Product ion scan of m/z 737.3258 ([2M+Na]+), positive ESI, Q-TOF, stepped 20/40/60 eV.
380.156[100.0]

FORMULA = C17H22F3N3O2
